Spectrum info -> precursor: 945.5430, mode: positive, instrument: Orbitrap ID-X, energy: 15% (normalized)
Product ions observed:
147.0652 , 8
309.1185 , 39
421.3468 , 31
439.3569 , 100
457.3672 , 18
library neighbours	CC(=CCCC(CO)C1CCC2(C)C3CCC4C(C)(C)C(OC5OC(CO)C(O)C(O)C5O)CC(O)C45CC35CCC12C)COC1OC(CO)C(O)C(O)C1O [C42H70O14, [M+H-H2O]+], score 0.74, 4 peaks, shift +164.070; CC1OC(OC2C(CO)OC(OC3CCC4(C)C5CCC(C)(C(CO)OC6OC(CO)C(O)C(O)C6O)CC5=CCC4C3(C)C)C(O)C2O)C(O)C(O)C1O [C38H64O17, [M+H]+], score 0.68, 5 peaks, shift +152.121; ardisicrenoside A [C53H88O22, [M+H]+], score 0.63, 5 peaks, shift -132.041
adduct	[M+H]+
formula	C48H80O18
smiles	CC1OC(OC2C(COC3OC(CO)C(O)C(O)C3O)OC(OC3CCC4(C)C(CCC5(C)C4CC=C4C6CC(C)(C)CCC6(CO)C(O)CC45C)C3(C)CO)C(O)C2O)C(O)C(O)C1O
name	Nepasaikosaponin k
